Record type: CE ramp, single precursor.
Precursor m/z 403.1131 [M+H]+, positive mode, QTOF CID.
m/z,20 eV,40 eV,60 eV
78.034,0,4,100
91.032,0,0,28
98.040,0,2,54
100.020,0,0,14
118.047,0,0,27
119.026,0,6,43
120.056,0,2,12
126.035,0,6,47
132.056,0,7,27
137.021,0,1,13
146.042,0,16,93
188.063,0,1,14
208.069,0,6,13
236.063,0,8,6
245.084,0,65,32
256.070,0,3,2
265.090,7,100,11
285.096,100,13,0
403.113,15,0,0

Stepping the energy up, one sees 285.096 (C12H12F3N4O+) lose its lead to 78.034 (C5H4N+).
fragments: 285.096 C12H12F3N4O+, 208.069 C7H9F3N3O+, 188.063 C7H8F2N3O+, 146.042 C6H6F2NO+, 132.056 C7H6N3+, 120.056 C6H6N3+, 118.047 C5H6F2N+, 78.034 C5H4N+
formula: C18H13F3N6O2
smiles: N#Cc1ccc(C(=O)N2CCC(c3nc(-c4ccccn4)no3)(C(F)(F)F)C2)[nH]1
